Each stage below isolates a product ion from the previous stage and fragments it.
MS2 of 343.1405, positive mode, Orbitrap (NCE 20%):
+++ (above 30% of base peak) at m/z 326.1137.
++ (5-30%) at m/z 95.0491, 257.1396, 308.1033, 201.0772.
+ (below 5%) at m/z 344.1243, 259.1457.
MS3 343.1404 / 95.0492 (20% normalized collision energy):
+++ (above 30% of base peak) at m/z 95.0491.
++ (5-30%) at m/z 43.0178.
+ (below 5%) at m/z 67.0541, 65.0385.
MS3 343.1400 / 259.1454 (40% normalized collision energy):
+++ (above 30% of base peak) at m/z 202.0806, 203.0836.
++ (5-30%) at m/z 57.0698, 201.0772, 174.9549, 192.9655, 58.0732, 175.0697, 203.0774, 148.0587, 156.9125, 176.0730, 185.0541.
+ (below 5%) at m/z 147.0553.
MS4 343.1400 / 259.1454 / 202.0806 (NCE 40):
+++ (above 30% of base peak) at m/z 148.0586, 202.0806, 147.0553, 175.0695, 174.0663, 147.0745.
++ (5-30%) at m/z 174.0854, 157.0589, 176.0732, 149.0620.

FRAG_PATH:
C17H19N4O4+, minus C11H12N4O3 gives C6H7O+
Fragmented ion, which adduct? [M+NH4]+. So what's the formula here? C17H15N3O4. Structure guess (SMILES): Cc1ccc(CC(=O)Nc2cccc(-n3ccc(C(=O)O)n3)c2)o1.
